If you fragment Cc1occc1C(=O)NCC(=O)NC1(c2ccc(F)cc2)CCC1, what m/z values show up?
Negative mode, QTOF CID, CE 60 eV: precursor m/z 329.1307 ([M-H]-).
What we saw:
m/z 81.0352 relInt 13
m/z 94.0303 relInt 6
m/z 95.0309 relInt 100
m/z 108.0458 relInt 8
m/z 124.0394 relInt 3
m/z 124.0419 relInt 3
m/z 136.0396 relInt 2
m/z 149.0271 relInt 3
m/z 149.0303 relInt 2
m/z 164.0341 relInt 2
Collision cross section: 180.0
